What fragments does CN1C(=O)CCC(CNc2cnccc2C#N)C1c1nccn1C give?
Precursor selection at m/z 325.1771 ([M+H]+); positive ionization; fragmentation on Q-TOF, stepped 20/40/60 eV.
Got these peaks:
strong (>30%): 194.130 [C10H16N3O+] 163.087 [C9H11N2O+] 325.178 [C17H21N6O+] 112.076 [C6H10NO+] 121.076 [C7H9N2+]
medium (5-30%): 132.056 [C7H6N3+] 135.092 [C8H11N2+] 206.129 [C11H16N3O+]
Collision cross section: 175.5
